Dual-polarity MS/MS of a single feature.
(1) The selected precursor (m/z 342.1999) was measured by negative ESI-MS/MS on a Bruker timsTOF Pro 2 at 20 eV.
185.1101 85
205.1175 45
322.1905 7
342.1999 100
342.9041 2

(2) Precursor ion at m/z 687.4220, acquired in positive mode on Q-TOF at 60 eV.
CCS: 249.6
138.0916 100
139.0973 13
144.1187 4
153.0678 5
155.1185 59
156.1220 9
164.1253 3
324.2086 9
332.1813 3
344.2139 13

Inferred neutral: 343.2072 from 342.1999 as [M-H]-; 343.2074 from 687.4220 as [2M+H]+
{"formula": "C17H27F2N3O2", "fragments": "from the [2M+H]+ precursor, 344.2139 C17H28F2N3O2+, 324.2086 C17H27FN3O2+, 155.1185 C8H15N2O+, 144.1187 C8H15FN+, 138.0916 C8H12NO+", "name": "1-[1-(4,4-difluorocyclohexyl)ethyl]-3-(3-oxo-octahydroindolizin-1-yl)urea", "smiles": "CC(NC(=O)NC1CC(=O)N2CCCCC12)C1CCC(F)(F)CC1"}
